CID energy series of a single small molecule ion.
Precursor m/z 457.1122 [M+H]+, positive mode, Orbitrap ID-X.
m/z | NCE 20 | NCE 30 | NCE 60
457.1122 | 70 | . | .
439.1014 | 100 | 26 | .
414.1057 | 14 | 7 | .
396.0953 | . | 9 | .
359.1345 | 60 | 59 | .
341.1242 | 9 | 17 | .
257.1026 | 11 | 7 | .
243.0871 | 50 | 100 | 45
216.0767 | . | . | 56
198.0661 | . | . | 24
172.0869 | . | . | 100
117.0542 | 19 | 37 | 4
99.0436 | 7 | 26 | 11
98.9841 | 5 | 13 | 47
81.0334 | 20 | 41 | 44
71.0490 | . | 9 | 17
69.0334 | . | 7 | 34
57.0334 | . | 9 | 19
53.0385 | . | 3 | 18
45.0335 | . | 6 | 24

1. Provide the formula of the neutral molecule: C17H21N4O9P
2. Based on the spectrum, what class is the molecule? Flavin nucleotides
3. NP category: Alkaloids; Pseudoalkaloids; pteridine alkaloids
4. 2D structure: Cc1cc2nc3c(=O)[nH]c(=O)nc-3n(CC(O)C(O)C(O)COP(=O)(O)O)c2cc1C
5. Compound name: flavin mononucleotide
6. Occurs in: Homo sapiens
